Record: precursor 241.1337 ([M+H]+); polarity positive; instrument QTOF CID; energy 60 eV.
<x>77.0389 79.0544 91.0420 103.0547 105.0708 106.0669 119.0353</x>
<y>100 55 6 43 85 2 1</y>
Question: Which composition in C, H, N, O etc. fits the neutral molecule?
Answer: C15H16N2O
Question: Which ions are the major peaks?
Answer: 105.0708 C8H9+, 103.0547 C8H7+, 91.0420 C6H5N+, 79.0544 C6H7+, 77.0389 C6H5+
Question: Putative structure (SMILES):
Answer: Cc1ccccc1CNc1ccc(C(N)=O)cc1
